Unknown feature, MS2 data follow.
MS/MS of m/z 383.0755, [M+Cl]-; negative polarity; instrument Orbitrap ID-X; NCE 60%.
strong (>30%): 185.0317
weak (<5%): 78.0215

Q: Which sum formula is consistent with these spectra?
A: C14H11F3N8
Q: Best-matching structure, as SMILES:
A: FC(F)(F)c1nc2ccccc2n1CCNc1ccc2nnnn2n1
